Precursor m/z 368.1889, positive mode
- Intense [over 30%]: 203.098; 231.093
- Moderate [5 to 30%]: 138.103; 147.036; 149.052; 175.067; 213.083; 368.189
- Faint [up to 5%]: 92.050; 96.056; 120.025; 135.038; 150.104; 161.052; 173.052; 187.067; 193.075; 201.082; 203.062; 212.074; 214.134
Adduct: [M+H]+
Formula: C20H22FN5O
Precursor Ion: C20H23FN5O+
Rdbe: 12
Smiles: N1(c2ccc(C#N)cc2F)CCC(C(=O)Nc2cc(C3CC3C)n[nH]2)CC1
Instrument: Bruker timsTOF Pro 2
Collision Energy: stepped 20/40/60 eV
Ccs: 195.9
